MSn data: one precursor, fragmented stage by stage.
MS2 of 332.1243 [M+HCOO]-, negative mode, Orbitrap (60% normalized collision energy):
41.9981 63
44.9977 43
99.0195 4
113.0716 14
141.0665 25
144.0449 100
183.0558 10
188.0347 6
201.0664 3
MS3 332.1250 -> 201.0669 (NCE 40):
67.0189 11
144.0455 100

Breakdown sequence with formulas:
C16H18N3O5- -(C5H9NO3)-> C11H9N2O2-
formula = C15H17N3O3
smiles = CC(C)NC(=O)CNC(=O)c1ccnc(-c2ccco2)c1
